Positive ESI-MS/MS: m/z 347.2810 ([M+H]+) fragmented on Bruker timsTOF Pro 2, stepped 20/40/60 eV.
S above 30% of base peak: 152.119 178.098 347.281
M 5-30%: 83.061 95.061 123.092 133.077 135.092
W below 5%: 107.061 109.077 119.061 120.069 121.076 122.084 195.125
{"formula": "C20H34N4O", "smiles": "Cn1ccnc1C1CCN(C(=O)NC2CCCC(C(C)(C)C)CC2)C1"}
